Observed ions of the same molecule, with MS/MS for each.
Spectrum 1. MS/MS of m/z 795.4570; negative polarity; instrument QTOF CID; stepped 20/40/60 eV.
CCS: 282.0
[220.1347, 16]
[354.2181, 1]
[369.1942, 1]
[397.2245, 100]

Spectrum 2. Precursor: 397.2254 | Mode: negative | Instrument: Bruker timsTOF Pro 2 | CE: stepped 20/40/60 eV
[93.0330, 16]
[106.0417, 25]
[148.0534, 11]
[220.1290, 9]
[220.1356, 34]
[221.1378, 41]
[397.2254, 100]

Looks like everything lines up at 398.2321 from 795.4570 as [2M-H]-, 398.2327 from 397.2254 as [M-H]- neutral.
- What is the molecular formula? C22H30N4O3
- Fragment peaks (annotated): from the [M-H]- precursor, 220.1356 C13H18NO2-, 148.0534 C7H6N3O-, 106.0417 C5H4N3-, 93.0330 C6H5O-
- Structure, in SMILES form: Cn1nc(C2CCC2)cc1NC(=O)N(Cc1cccc(O)c1)C1CCC(O)CC1
- Common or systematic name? 3-(3-cyclobutyl-1-methyl-1H-pyrazol-5-yl)-1-(4-hydroxycyclohexyl)-1-[(3-hydroxyphenyl)methyl]urea
